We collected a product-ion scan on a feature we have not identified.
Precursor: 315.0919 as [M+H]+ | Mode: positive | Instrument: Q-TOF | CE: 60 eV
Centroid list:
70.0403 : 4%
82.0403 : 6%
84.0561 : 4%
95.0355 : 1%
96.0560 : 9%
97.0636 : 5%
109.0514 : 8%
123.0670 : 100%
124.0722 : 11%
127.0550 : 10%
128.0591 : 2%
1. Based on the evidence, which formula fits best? C15H14N4O2S
2. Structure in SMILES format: O=S(=O)(c1ccc2ccccc2c1)N1CCCn2ncnc21
